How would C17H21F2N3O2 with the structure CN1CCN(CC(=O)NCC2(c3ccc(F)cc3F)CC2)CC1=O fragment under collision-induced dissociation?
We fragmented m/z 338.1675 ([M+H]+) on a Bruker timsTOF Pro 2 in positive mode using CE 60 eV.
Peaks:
x:167.0676; i:128 | x:152.0434; i:60 | x:147.0613; i:68 | x:139.0363; i:324 | x:127.0364; i:999 | x:119.0303; i:142 | x:99.0925; i:855 | x:70.0657; i:113
CCS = 180.4
